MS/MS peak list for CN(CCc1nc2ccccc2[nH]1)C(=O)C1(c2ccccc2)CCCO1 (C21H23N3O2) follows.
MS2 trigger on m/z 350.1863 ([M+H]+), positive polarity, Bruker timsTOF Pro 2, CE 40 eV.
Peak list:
strong (>30%): 147.0811 [C10H11O+] 145.0766 [C9H9N2+] 105.0338 [C7H5O+]
medium (5-30%): 133.0767 [C8H9N2+] 77.0386 [C6H5+]
Collision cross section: 182.5
